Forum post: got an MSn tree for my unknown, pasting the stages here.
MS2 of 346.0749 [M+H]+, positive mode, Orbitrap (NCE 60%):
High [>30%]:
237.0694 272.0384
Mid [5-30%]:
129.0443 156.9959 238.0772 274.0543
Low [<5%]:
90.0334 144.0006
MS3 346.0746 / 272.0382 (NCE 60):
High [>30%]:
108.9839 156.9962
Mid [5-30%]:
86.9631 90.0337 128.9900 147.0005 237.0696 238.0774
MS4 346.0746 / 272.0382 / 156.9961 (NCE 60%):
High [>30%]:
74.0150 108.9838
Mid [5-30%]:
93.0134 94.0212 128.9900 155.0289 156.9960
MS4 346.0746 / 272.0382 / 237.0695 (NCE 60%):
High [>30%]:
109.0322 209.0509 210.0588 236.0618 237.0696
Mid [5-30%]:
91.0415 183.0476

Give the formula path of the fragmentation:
C17H14ClFN3O2+, minus C3H6O2 gives C14H8ClFN3+, minus Cl gives C14H8FN3+
Question: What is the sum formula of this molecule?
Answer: C17H13ClFN3O2
Question: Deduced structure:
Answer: CCOC(=O)c1nc(Nc2ccc(F)c(Cl)c2)c2ccccc2n1
